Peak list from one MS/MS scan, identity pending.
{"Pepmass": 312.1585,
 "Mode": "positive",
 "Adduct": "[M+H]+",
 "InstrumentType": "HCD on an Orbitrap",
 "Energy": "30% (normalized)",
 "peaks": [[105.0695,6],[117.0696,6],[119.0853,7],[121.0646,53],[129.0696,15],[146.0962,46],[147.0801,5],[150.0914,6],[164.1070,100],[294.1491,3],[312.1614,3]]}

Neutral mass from [M+H]+: 312.1585 - 1.0073 = 311.1512 Da.
5 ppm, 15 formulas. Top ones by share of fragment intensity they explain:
C14H22ClN5O -0.2 ppm, 99%
C13H22N5O2P +0.4 ppm, 99%
C12H18FN7O2 +2.0 ppm, 99%
C19H21NO3 -3.0 ppm, 100%
C19H21NO3 is favoured by the fragmentation data (-3.0 ppm; RDBE 10).
Assigned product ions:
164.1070 C10H14NO+, loss of C9H8O2
150.0914 C9H12NO+, loss of C10H10O2
147.0801 C10H11O+, loss of C9H11NO2
146.0962 C10H12N+, loss of C9H10O3
129.0696 C10H9+, loss of C9H13NO3
121.0646 C8H9O+, loss of C11H13NO2; methoxybenzyl
119.0853 C9H11+, loss of C10H11NO3
117.0696 C9H9+, loss of C10H13NO3
105.0695 C8H9+, loss of C11H13NO3
Which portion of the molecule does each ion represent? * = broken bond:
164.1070 *NCC1Cc2ccccc2CO1
150.0914 *CNC(=O)Cc1ccc(*)cc1
147.0801 *CC1Cc2ccccc2CO1
121.0646 *Cc1ccc(OC)cc1
Taken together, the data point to COc1ccc(CC(=O)NCC2Cc3ccccc3CO2)cc1 (C19H21NO3).
